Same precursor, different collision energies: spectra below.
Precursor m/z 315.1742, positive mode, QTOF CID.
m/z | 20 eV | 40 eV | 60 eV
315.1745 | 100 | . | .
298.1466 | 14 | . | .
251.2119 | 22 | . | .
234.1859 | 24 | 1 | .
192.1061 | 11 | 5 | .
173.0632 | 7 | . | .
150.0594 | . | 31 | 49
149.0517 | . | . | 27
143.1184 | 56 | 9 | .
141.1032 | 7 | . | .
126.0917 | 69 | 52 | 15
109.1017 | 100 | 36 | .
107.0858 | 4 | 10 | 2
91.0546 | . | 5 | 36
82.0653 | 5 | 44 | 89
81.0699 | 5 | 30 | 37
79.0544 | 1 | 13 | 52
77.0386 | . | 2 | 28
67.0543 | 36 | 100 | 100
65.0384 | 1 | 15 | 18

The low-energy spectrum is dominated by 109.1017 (C8H13+), the high-energy spectrum by 67.0543 (C5H7+).
{"adduct": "[M+H]+", "formula": "C15H26N2O3S", "smiles": "NC(=O)CC1CCN(S(=O)(=O)CCC2CC2C2CC2)CC1"}
